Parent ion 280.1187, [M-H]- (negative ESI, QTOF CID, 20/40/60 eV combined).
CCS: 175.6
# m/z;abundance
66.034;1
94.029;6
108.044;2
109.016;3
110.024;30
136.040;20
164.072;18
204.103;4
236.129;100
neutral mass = 281.1263
precursor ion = C14H18NO5-
neutral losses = CO2 (carbon dioxide) to 236.129
formula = C14H19NO5
rdbe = 6
groups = carboxylic acid; amide; methoxy; furan
smiles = COC1(C)CC(NC(=O)c2ccc(C(=O)O)o2)C1(C)C
